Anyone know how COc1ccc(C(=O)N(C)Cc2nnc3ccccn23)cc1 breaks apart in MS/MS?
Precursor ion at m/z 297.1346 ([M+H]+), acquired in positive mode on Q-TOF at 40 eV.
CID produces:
Abundant (> 30 %) at m/z 135.0445 [C8H7O2+].
Less abundant (5–30 %) at m/z 107.0493 [C7H7O+]; 77.0390 [C6H5+].
Low abundance (≤ 5 %) at m/z 132.0558 [C7H6N3+]; 92.0257.
